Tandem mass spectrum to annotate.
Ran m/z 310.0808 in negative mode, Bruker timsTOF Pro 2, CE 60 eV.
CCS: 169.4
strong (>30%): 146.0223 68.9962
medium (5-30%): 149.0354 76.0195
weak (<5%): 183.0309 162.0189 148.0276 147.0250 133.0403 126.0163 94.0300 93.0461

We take [M-H]-, so the intact neutral weighs 310.0808 + 1.0073 = 311.0881 Da.
A 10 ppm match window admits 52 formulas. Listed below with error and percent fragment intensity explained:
C14H12F3N3O2 -0.3 ppm, 100%
C12H9N9O2 +0.5 ppm, 100%
C9H13ClF3N7 +2.5 ppm, 100%
C9H10FN9O3 -3.2 ppm, 100%
C7H9F4N9O +4.7 ppm, 100%
C14H12F3N3O2 and C12H9N9O2 explain the fragments about equally well. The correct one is C14H12F3N3O2 (-0.3 ppm, RDBE 9).
Consistent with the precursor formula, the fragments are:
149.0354 C7H5N2O2-, loss of C7H6F3N
146.0223 C6H3F3N-, loss of C8H8N2O2
133.0403 C7H5N2O-, loss of C7H6F3NO
76.0195 C5H2N-, loss of C9H9F3N2O2
68.9962 CF3-, loss of C13H11N3O2
Record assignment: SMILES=COc1ncc(C)cc1NC(=O)c1ccc(C(F)(F)F)nc1; formula=C14H12F3N3O2
